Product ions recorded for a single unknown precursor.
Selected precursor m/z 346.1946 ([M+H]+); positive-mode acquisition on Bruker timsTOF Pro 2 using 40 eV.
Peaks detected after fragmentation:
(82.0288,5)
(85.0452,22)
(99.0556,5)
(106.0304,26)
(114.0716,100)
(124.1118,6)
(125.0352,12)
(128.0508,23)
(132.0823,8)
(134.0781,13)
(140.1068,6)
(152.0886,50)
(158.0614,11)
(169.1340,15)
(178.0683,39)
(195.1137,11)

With [M+H]+ as the ion type, we get M = 346.1946 - 1.0073 = 345.1873.
A 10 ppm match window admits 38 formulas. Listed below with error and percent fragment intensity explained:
C9H25F2N9OS +0.7 ppm, 89%
C16H25F2N3O3 +2.7 ppm, 100%
C16H28FN3O2S -3.8 ppm, 96%
C19H24FN3O2 +6.0 ppm, 85%
C9H22F3N9O2 +7.1 ppm, 86%
The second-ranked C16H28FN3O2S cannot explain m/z 134.0781, whereas C16H25F2N3O3 assigns it as C6H10F2N+.
Given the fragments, C16H25F2N3O3 is the most plausible formula (+2.7 ppm; RDBE 5).
Here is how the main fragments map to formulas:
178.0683 C7H10F2NO2+, loss of C9H16N2O
152.0886 C6H12F2NO+, loss of C10H14N2O2
128.0508 C6H7FNO+, loss of C10H19FN2O2
114.0716 C6H9FN+, loss of C10H17FN2O3
85.0452 C5H6F+, loss of C11H20FN3O3
Annotation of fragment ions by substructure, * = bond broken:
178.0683 *C(=O)N1CCC(F)(F)C(CO)C1
152.0886 *N1CCC(F)(F)C(CO)C1
Hence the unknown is CCC(CC)c1cc(CNC(=O)N2CCC(F)(F)C(CO)C2)on1, corresponding to C16H25F2N3O3.
